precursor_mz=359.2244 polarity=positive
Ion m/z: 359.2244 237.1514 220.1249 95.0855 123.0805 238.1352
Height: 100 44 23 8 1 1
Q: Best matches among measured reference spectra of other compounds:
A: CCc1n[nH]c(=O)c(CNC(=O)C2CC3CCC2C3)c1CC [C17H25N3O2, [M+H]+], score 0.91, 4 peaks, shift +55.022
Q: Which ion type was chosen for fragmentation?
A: [M+H]+
Q: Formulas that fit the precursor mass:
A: C20H27FN4O (+0.7 ppm), C16H32F2O6 (+1.2 ppm), C12H31FN6O3S (+2.5 ppm); 18 CHNOPSFCl formulas within 5 ppm
Q: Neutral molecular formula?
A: C20H27FN4O
Q: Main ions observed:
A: 237.1514 C12H18FN4+; 220.1249 C12H15FN3+; 95.0855 C7H11+
Q: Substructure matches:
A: amide, piperidine, pyrimidine, aryl fluoride
Q: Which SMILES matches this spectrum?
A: C12CCCC1(NC(=O)C1CC3CCCC31)CCCN2c1cc(F)ncn1
Q: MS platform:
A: Orbitrap ID-X
Q: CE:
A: 20% (normalized)
